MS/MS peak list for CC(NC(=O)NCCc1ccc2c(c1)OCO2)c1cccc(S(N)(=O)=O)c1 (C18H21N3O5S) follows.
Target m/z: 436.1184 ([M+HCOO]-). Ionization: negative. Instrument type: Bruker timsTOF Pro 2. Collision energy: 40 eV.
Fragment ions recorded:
High, >30% | 199.0548 [C8H11N2O2S-], 225.0350, 242.0607 [C9H12N3O3S-], 299.1407 [C17H19N2O3-]
Mid, 5-30% | 135.0445 [C8H7O2-], 135.0926 [C8H11N2-], 152.0720 [C8H10NO2-], 182.0297, 390.1137 [C18H20N3O5S-]
Low, <5% | 123.0458 [C7H7O2-], 135.0983, 156.0132 [C6H6NO2S-]
Collision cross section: 193.8
